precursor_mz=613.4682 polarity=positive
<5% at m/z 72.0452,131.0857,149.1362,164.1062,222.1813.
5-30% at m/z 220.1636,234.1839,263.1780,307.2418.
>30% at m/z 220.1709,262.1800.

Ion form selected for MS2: [2M+H]+. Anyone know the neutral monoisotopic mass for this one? 306.2307. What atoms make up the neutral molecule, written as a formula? C18H30N2O2. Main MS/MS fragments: 262.1800 C16H24NO2+; 234.1839 C15H24NO+; 220.1709 C14H22NO+; 164.1062 C10H14NO+; 131.0857 C10H11+; 72.0452 C3H6NO+. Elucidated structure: C(=O)(CC12CC3CC(CC(CC(=O)NCC)(C3)C1)C2)NCC. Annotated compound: N-ethyl-2-{3-[(ethylcarbamoyl)methyl]adamantan-1-yl}acetamide. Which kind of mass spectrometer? Bruker timsTOF Pro 2. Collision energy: 60 eV. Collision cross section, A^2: 250.2.
